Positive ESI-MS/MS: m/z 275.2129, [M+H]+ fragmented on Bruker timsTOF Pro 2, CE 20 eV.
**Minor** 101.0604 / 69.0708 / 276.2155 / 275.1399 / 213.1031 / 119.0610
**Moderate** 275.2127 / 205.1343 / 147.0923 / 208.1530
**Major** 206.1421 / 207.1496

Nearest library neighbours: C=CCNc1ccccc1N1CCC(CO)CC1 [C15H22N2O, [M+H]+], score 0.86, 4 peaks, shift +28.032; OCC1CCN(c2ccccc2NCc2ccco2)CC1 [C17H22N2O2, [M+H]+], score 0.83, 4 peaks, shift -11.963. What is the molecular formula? C17H26N2O. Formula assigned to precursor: C17H27N2O+. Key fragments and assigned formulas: 207.1496 C12H19N2O+; 206.1421 C12H18N2O+; 205.1343 C12H17N2O+; 147.0923 C9H11N2+. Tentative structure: CC(C)=CCNc1ccccc1N1CCC(CO)CC1. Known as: (1-{2-[(3-methylbut-2-en-1-yl)amino]phenyl}piperidin-4-yl)methanol.
